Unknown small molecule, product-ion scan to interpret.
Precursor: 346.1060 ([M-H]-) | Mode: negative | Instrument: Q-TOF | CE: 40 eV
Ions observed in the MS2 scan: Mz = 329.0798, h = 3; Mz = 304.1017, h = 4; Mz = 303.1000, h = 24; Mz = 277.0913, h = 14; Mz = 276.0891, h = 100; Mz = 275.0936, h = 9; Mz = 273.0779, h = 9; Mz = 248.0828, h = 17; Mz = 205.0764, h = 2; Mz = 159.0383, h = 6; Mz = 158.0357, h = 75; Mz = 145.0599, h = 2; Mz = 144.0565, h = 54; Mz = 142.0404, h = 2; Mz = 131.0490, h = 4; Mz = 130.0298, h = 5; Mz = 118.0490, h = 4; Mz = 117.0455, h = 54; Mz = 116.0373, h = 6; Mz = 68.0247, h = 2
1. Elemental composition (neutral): C17H13N7O2
2. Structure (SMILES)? NC(=O)c1n[nH]c2ccc(NC(=O)c3ccc(-n4cnnc4)cc3)cc12
